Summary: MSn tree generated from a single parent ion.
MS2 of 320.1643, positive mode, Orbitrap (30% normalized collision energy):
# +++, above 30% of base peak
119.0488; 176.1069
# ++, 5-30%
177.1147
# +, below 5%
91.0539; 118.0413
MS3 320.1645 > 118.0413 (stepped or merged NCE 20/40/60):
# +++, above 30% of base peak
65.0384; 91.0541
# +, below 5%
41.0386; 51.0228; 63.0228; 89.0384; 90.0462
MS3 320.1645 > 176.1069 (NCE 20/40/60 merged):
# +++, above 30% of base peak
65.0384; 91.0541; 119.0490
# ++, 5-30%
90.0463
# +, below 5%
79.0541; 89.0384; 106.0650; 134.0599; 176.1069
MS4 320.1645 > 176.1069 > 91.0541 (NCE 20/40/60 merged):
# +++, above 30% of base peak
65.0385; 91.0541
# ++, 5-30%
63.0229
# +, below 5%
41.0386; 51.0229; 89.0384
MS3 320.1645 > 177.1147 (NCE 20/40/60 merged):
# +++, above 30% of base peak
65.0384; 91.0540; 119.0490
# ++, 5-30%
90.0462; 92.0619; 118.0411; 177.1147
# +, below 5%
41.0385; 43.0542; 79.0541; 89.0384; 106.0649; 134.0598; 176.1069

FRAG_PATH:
C21H22NO2+ -(C13H16NO)-> C8H6O+
C21H22NO2+ -(C10H8O)-> C11H14NO+ -(C4H7NO)-> C7H7+
C21H22NO2+ -(C10H7O)-> C11H15NO+
Ion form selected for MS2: [M+H]+. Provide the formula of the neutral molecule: C21H21NO2. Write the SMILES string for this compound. CCCNC(=O)c1cccc(COc2ccc3ccccc3c2)c1. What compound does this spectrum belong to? 3-[(2-naphthyloxy)methyl]-N-propylbenzamide.
